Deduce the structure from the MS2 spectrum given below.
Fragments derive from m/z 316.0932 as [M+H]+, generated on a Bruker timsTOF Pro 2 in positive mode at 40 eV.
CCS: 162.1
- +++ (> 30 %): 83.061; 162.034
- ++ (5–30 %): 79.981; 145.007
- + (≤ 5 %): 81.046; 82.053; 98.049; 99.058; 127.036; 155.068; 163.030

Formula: C13H15F2N3O2S
Which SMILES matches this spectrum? Cn1nccc1S(=O)(=O)NC(C)(C)c1ccc(F)c(F)c1
What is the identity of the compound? N-[2-(3,4-difluorophenyl)propan-2-yl]-1-methyl-1H-pyrazole-5-sulfonamide
